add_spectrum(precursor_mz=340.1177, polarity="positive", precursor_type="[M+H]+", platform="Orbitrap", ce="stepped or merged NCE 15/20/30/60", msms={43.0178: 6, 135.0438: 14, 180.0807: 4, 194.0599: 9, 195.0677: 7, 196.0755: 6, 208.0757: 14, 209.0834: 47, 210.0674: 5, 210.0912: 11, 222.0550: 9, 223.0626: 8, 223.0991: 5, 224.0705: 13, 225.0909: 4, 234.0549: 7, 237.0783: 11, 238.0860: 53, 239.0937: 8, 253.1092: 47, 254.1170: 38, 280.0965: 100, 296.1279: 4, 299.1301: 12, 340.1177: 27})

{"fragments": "280.0965 C17H14NO3+; 253.1092 C16H15NO2+; 238.0860 C15H12NO2+", "neutral_losses": "C2H4O2 (acetic acid) to 280.0965", "formula": "C19H17NO5", "rdbe": "12", "groups": "carboxylic acid; methoxy; benzene ring", "smiles": "COc1ccc(-c2noc(CC(=O)O)c2-c2ccc(OC)cc2)cc1", "name": "mofezolac"}
